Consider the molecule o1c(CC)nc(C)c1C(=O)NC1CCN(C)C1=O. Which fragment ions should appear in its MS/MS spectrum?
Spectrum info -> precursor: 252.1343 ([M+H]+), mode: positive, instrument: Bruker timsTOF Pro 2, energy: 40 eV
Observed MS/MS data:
Strong, above 30% of base peak	82.0658 [C5H8N+] 98.0604 [C5H8NO+] 110.0605 [C6H8NO+]
Medium, 5-30%	112.0762 [C6H10NO+] 138.0556 [C7H8NO2+]
Weak, below 5%	97.0529 [C5H7NO+] 113.0715 [C5H9N2O+]
